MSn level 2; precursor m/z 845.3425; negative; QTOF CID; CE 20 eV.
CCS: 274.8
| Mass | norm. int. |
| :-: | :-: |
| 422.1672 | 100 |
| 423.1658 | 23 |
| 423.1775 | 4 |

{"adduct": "[2M-H]-", "formula": "C22H25N5O2S", "precursor_ion": "C44H49N10O4S2-"}
